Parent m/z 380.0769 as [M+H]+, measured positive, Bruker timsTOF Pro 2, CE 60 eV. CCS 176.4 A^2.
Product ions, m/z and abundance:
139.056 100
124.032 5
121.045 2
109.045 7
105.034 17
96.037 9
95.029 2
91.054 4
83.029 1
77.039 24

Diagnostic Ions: 109.045 = fluorobenzyl; 91.054 = benzyl/tropylium; 77.039 = phenyl
Formula: C18H15F2NO4S
Groups: methoxy; benzene ring; aryl fluoride
Smiles: COc1ccc(CS(=O)(=O)Cc2coc(-c3ccc(F)cc3)n2)cc1F
